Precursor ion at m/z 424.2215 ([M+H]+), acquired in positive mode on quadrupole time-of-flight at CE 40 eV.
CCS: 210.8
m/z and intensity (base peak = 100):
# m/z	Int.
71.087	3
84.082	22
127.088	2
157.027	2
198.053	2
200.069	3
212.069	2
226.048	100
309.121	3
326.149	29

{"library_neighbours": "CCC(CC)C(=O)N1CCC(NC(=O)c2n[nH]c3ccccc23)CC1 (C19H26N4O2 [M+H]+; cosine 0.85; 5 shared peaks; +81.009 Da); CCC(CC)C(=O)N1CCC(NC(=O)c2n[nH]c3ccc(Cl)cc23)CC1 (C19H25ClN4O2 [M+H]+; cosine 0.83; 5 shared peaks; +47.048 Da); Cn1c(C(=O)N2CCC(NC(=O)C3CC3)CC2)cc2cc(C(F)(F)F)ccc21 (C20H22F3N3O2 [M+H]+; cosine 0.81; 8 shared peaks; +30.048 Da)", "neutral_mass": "423.2134", "formula": "C22H28F3N3O2", "groups": "amide, benzene ring, indole, piperidine, trifluoromethyl", "smiles": "CCC(CC)C(=O)N1CCC(NC(=O)c2cc3cc(C(F)(F)F)ccc3n2C)CC1"}
